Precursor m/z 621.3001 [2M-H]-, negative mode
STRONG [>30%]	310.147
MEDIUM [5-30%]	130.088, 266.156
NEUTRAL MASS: 311.1533
FORMULA: C16H22FNO4
SMILES: COc1ccc(CCC(=O)NC(C)(C(=O)O)C(C)C)cc1F
NAME: 2-[3-(3-fluoro-4-methoxyphenyl)propanamido]-2,3-dimethylbutanoic acid
INSTRUMENT: Bruker timsTOF Pro 2
COLLISION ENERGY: 40 eV
CCS: 241.6
